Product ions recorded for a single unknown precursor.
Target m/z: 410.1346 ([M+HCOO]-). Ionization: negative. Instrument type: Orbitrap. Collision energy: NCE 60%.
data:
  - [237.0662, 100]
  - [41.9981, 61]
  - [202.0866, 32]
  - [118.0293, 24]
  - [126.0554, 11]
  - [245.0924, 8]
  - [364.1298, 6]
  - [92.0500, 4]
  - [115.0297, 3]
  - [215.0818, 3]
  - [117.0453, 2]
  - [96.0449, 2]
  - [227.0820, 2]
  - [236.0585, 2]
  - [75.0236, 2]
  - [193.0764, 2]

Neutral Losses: CH2O2 (formic acid from the adduct) to 364.1298
Formula: C20H19N3O4
Smiles: O=C(NC(CO)C1CC1)c1ccc2c(=O)n(-c3ccccc3)c(=O)[nH]c2c1
